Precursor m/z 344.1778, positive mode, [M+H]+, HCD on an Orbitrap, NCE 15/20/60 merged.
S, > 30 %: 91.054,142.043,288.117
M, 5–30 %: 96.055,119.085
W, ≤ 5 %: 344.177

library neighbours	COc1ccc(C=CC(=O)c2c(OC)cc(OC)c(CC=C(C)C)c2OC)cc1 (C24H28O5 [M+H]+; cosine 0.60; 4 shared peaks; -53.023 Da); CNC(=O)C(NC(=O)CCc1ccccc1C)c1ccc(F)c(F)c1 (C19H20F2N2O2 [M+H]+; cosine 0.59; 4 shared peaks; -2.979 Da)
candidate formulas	C10H25N5O8 (+0.6 ppm), C10H24F2N7O2P (+2.4 ppm), C19H25N3OS (-3.8 ppm), C11H26FN5O4S (+4.6 ppm); 23 CHNOPSFCl formulas within 5 ppm
formula	C19H25N3OS
diagnostic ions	91.054 = benzyl/tropylium
rdbe	9
smiles	CCC(C(=O)Nc1c2c(nn1C(C)(C)C)CSC2)c1ccccc1
